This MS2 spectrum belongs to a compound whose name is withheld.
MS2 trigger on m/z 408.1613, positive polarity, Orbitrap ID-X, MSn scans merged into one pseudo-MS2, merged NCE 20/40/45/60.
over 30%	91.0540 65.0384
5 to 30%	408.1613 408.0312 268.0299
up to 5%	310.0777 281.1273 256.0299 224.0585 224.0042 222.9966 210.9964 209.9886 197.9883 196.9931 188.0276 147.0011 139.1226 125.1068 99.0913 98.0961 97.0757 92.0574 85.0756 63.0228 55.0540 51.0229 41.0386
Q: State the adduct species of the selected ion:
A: [M+H]+
Q: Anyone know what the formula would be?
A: C19H26ClN5OS
Q: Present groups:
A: tertiary amine; piperazine; morpholine; thiophene; pyrimidine; aryl chloride
Q: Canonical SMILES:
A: Clc1nc(N2CCOCC2)c2sc(CN3CCN(CC4CC4)CC3)cc2n1
